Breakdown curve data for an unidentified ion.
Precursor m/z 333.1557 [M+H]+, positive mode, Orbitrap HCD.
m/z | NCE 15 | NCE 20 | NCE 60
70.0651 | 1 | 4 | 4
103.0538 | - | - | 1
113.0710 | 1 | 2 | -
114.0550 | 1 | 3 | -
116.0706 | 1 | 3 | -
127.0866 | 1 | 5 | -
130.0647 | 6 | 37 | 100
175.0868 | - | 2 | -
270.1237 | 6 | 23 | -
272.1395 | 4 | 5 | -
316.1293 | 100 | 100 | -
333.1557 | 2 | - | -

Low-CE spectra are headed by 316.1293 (C16H18N3O4+); high-CE spectra are headed by 130.0647 (C9H8N+).
What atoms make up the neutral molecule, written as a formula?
C16H20N4O4
Chemical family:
Organic acids and derivatives > Carboxylic acids and derivatives > Amino acids, peptides, and analogues
State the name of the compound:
EiM08-11096
Candidate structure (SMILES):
NC(=O)NCCCC(NC(=O)Cn1ccc2ccccc21)C(=O)O
